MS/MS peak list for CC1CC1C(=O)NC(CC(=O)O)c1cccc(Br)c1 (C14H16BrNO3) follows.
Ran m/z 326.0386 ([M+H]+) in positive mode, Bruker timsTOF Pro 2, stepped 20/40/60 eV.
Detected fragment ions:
**ABUNDANT, > 30 %** 83.0496,100.0764,183.9767,266.0182
**LESS ABUNDANT, 5–30 %** 77.0392,102.0467,156.9650,184.9605,208.9602,225.9867,226.9698,243.9977,308.0283,326.0386
**LOW ABUNDANCE, ≤ 5 %** 78.0470,104.0624,180.9662
Ion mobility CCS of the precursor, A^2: 170.0
